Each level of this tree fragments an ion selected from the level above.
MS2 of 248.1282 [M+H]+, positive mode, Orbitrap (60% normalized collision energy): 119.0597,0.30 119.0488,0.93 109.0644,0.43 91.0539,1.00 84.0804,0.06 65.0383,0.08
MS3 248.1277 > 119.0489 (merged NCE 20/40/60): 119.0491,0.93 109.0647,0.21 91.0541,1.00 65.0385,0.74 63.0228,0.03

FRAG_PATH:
C14H18NO3+ -(C6H11NO2)-> C8H7O+
FORMULA: C14H17NO3
SMILES: Cc1ccc(C(=O)N2CCCCC2C(=O)O)cc1
NAME: 1-(4-METHYLBENZOYL)PIPERIDINE-2-CARBOXYLIC ACID
